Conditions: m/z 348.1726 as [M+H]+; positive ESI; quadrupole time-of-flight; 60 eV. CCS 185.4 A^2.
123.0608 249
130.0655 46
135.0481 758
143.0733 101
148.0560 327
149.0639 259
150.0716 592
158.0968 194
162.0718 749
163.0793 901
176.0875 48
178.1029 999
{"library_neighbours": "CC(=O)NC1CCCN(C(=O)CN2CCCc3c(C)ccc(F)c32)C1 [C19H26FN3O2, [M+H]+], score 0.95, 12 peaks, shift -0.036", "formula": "C18H22FN3O3", "precursor_ion": "C18H23FN3O3+", "fragments": "178.1029 C11H13FN+, 163.0793 C10H10FN+, 162.0718 C10H9FN+, 150.0716 C9H9FN+, 135.0481 C8H6FN+", "smiles": "COC1(c2nnc(CN3CCCc4ccc(C)c(F)c43)o2)CCOC1"}
